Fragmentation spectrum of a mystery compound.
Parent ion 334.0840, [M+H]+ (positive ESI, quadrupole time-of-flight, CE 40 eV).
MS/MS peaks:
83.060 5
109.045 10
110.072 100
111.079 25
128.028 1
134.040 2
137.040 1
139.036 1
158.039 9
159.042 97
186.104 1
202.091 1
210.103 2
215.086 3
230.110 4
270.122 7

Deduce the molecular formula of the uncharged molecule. C13H14F3N3O2S. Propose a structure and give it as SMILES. C(F)(F)(F)c1ccccc1CS(=O)(=O)Nc1cc(C)nn1C.
